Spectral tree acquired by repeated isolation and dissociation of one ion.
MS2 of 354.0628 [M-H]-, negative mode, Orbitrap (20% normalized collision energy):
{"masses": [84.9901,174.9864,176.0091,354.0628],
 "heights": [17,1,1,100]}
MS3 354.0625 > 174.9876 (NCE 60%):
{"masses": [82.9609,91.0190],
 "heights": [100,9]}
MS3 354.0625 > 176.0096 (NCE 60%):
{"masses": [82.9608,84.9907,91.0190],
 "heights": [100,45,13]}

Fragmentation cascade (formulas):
C13H15F3NO5S- -(C6H12NO3S)-> C7H3F3O2-
Assigned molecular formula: C13H16F3NO5S. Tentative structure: COCC1CCN(S(=O)(=O)c2c(O)cccc2OC(F)(F)F)C1.
